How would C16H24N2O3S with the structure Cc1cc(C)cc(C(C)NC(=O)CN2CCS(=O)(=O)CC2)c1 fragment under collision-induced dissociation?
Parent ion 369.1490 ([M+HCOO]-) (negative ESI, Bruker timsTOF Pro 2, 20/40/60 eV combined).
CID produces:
  '323.144','100' <C16H23N2O3S->
  '259.181','11' <C16H23N2O->
  '231.150','21' <C14H19N2O->
  '205.135','46' <C12H17N2O->
  '78.986','3' <CH3O2S->
Ion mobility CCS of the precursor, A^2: 187.5
